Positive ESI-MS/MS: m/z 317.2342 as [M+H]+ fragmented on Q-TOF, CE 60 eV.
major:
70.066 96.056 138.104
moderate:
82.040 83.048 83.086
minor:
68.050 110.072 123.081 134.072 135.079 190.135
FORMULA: C18H28N4O
SMILES: O=C(C1CCCCC1)N1CCCC1c1nnc2n1CCCCC2
NAME: 1-cyclohexanecarbonyl-2-{5H,6H,7H,8H,9H-[1,2,4]triazolo[4,3-a]azepin-3-yl}pyrrolidine
